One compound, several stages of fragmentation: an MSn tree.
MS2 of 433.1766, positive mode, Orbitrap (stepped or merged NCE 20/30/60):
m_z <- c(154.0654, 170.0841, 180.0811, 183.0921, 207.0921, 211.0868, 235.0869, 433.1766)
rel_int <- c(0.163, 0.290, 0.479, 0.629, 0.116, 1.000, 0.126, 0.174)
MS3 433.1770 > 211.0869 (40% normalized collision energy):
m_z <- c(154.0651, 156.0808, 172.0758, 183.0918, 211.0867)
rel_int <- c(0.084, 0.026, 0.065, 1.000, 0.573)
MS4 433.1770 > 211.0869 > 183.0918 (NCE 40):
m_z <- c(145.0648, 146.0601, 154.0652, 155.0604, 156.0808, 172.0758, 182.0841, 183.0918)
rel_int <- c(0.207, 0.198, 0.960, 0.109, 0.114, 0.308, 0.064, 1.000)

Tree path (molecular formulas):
C26H21N6O+ -(C13H10N4)-> C13H11N2O+ -(CO)-> C12H11N2+
1. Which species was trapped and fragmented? [M+H]+
2. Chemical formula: C26H20N6O
3. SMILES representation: c1nc(NC(=O)Cn2nnc(-c3ccncc3)c2-c2ccccc2)ccc1-c1ccccc1
4. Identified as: IWP-O1
